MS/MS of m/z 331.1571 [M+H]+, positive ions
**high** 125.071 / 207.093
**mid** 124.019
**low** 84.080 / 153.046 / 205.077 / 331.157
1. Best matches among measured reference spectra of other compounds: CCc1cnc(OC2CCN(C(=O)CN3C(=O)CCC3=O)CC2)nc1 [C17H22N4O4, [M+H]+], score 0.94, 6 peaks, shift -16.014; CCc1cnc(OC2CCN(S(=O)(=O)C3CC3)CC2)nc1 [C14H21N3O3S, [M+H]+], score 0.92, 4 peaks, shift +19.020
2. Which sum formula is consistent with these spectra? C17H19FN4O2
3. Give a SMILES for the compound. CCc1cnc(OC2CCN(C(=O)c3cncc(F)c3)CC2)nc1
4. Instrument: Orbitrap ID-X
5. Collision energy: NCE 20%
